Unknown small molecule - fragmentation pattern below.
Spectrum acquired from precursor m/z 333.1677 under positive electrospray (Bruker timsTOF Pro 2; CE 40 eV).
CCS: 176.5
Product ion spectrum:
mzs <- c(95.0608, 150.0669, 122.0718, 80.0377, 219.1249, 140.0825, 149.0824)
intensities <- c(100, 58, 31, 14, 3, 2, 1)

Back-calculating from [M+H]+, 333.1677 - 1.0073 yields a neutral mass of 332.1604 Da.
Accurate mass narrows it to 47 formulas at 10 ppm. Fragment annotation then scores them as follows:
C12H21FN6O4 -1.2 ppm, 100%
C15H20N6O3 +2.2 ppm, 100%
C13H25N4O4P -2.8 ppm, 100%
C15H28N2O2S2 +3.6 ppm, 100%
C15H20F4N4 -6.0 ppm, 100%
On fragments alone C15H20N6O3 and C15H20F4N4 are a draw. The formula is C15H20N6O3 (+2.2 ppm, RDBE 9).
So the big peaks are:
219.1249 C11H15N4O+, loss of C4H6N2O2
150.0669 C7H8N3O+, loss of C8H13N3O2
122.0718 C6H8N3+, loss of C9H13N3O3
95.0608 C5H7N2+, loss of C10H14N4O3
80.0377 C4H4N2+, loss of C11H17N4O3
For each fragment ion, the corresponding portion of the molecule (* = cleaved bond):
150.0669 *C(=O)c1cnc(N(C)C)cn1
122.0718 *c1cnc(N(C)C)cn1
80.0377 *c1cnn(C)c1
These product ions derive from CN(C)c1cnc(C(=O)NC2COCC2Oc2cnn(C)c2)cn1, molecular formula C15H20N6O3.
